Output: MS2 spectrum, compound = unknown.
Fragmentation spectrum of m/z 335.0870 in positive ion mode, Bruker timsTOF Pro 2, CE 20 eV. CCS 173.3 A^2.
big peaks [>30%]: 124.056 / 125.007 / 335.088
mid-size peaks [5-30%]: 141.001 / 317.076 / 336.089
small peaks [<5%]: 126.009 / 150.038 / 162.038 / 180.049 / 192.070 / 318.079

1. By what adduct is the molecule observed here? [M+H]+
2. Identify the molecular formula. C16H15FN2O3S
3. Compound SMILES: O=C1C(NS(=O)(=O)c2ccccc2)CCN1c1ccccc1F
